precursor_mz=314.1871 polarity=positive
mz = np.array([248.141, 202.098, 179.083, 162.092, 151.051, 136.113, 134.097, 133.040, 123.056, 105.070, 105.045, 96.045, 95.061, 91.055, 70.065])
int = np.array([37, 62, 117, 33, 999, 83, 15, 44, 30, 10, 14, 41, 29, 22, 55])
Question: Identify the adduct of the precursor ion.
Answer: [M+H]+
Question: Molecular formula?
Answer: C18H23N3O2
Question: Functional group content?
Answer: urea, pyridine, pyrrolidine
Question: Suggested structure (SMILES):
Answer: CCOc1ncc(C)cc1NC(=O)N1CC2C3C=CC(C3)C2C1
Question: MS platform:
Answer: Bruker timsTOF Pro 2
Question: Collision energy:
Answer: 40 eV
Question: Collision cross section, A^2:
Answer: 181.2
